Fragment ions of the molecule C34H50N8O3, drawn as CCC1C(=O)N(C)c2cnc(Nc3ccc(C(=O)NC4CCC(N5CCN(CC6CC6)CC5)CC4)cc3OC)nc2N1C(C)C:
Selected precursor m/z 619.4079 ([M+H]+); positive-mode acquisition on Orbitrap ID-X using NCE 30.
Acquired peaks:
479.2761 | 100 C26H35N6O3+ / 382.1876 | 11 C20H24N5O3+ / 141.1383 | 8 C8H17N2+ / 619.4070 | 7 C34H51N8O3+ / 356.2078 | 5 C19H26N5O2+ / 221.2011 | 4 C14H25N2+ / 437.2301 | 3 C23H29N6O3+
